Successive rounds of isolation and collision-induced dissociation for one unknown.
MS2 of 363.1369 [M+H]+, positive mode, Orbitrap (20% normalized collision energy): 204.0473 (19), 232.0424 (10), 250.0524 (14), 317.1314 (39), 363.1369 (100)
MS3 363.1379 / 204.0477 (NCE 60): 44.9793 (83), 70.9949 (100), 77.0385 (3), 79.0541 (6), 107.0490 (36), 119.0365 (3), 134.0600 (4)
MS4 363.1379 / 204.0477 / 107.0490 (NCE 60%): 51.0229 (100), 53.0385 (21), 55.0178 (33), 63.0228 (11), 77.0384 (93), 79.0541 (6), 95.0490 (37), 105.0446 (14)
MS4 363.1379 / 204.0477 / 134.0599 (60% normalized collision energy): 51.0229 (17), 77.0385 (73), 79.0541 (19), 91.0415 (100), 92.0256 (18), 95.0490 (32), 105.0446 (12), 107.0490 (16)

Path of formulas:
C18H23N2O4S+, minus C7H13NO3 gives C11H10NOS+, minus C4H3NS gives C7H7O+
C18H23N2O4S+, minus C7H13NO3 gives C11H10NOS+, minus C3H2S gives C8H8NO+
Which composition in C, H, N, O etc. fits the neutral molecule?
C18H22N2O4S
Give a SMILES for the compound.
COc1ccccc1-c1nc(CC(=O)NC(CC(C)C)C(=O)O)cs1
